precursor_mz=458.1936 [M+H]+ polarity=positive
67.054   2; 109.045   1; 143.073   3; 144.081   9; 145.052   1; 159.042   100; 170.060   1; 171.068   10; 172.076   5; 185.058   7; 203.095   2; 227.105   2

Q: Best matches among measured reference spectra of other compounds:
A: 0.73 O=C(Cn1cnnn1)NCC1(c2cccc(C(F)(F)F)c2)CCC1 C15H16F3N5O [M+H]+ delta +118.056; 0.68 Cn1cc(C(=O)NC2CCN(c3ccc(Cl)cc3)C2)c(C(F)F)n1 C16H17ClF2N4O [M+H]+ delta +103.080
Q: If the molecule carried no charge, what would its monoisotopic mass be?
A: 457.1865
Q: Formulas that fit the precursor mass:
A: C26H26F3NO3 (-0.3 ppm), C16H32F4NO7P (+2.3 ppm), C15H29ClFN7O6 (+2.5 ppm); 94 CHNOPSFCl formulas within 5 ppm
Q: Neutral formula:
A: C26H26F3NO3
Q: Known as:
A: Etrasimod
Q: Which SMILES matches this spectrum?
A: O=C(O)CC1CCc2c1[nH]c1ccc(OCc3ccc(C4CCCC4)c(C(F)(F)F)c3)cc21
Q: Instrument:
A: Orbitrap ID-X
Q: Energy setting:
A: NCE 60%
